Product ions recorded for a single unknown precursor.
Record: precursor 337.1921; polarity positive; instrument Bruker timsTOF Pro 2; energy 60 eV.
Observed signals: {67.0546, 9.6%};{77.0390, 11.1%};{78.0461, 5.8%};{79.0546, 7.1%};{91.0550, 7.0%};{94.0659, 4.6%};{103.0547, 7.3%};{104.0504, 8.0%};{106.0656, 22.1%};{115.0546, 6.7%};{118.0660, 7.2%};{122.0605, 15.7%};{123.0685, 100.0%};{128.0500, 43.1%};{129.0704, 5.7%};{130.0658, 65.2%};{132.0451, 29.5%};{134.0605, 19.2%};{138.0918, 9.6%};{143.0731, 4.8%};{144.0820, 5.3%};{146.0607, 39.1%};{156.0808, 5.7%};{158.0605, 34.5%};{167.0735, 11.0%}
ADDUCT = [M+H]+
DIAGNOSTIC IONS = 77.0390 = phenyl
FORMULA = C21H24N2O2
GROUPS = lactam, methoxy, aniline nitrogen, benzene ring
SMILES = COc1ccc(C)cc1NC1CCC2(CC1)C(=O)Nc1ccccc12
